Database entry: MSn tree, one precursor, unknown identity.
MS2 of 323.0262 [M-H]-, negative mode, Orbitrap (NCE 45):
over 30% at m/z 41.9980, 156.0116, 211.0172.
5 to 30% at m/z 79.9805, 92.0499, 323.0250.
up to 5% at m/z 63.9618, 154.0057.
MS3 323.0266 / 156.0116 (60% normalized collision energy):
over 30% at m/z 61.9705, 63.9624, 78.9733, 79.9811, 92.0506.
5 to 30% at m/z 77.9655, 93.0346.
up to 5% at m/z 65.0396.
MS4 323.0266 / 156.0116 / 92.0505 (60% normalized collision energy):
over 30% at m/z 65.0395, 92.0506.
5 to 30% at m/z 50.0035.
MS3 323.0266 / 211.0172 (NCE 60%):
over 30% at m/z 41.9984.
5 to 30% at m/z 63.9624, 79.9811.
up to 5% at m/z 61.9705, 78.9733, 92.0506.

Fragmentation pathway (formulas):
C14H12ClN2O3S-, minus C8H6ClNO gives C6H6NO2S-, minus O2S gives C6H6N-
Which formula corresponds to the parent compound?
C14H13ClN2O3S
2D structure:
NS(=O)(=O)c1ccc(CNC(=O)c2ccccc2Cl)cc1
